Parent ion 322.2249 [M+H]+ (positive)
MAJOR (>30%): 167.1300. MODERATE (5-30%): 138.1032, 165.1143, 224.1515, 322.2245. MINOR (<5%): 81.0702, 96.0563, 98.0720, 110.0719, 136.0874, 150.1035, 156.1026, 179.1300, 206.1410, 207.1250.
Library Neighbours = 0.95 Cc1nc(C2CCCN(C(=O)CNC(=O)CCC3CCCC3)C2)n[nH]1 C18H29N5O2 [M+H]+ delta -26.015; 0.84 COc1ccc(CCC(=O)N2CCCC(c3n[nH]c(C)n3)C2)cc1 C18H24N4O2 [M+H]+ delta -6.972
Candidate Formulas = C16H27N5O2 (+3.6 ppm), C16H35NOS2 (+5.0 ppm), C11H28ClN9 (+6.2 ppm); 10 CHNOPSFCl formulas within 10 ppm
Formula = C16H27N5O2
Fragments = 224.1515 C10H18N5O+, 167.1300 C8H15N4+, 138.1032 C7H12N3+
Smiles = C1CC(c2n[nH]c(C)n2)CN(C(=O)CNC(=O)CCC(C)C)C1
Instrument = Bruker timsTOF Pro 2
Collision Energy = 20/40/60 eV combined
Ccs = 177.7
